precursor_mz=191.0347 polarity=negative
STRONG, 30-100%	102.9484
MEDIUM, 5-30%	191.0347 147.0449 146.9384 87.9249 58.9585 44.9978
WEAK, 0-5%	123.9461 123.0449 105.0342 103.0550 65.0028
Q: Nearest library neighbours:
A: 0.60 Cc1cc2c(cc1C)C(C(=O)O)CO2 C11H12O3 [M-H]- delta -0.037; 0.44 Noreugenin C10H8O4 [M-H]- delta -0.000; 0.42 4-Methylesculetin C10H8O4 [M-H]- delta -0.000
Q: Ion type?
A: [M-H]-
Q: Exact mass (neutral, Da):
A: 192.0423
Q: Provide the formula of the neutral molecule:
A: C10H8O4
Q: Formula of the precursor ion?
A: C10H7O4-
Q: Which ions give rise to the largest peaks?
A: 147.0449 C9H7O2-
Q: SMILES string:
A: Cc1cc(=O)oc2cc(O)cc(O)c12
Q: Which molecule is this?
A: 5,7-DIHYDROXY-4-METHYLCOUMARIN
Q: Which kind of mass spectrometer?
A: Orbitrap ID-X
Q: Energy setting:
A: merged NCE 20/30/60
